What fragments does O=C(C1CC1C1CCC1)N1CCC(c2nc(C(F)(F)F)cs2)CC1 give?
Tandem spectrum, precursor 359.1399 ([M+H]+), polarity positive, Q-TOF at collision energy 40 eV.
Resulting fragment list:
S (over 30%): 237.0672
M (5 to 30%): 67.0548	79.0541	81.0700	95.0858	105.0702	220.0405	235.0516	239.0638
W (up to 5%): 77.0388	82.0652	93.0700	123.0808
